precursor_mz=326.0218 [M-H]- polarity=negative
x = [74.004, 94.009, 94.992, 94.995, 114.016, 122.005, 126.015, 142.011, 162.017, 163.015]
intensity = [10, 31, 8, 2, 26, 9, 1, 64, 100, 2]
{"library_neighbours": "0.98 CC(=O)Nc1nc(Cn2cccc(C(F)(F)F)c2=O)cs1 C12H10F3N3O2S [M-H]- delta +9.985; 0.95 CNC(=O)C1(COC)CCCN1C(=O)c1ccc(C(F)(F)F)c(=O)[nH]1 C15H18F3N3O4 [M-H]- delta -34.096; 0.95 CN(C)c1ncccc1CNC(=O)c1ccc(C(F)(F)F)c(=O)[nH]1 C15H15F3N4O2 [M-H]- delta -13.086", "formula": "C13H8F3N3O2S", "precursor_ion": "C13H7F3N3O2S-", "fragments": "162.017 C6H3F3NO-, 142.011 C6H2F2NO-, 122.005 C6HFNO-, 114.016 C5H2F2N-, 74.004 C5N-", "rdbe": "10", "smiles": "O=c1c(C(F)(F)F)cccn1Cc1nc(-c2ccsc2)no1", "instrument": "Bruker timsTOF Pro 2", "collision_energy": "60 eV", "ccs": "166.6"}
